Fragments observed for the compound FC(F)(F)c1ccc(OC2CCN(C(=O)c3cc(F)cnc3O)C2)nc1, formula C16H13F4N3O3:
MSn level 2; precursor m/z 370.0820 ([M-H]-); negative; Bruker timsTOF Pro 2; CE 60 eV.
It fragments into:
162.0172	999
142.0110	496
114.9999	271
122.0046	80
94.9939	61
112.0204	56
74.0037	48
111.0119	29
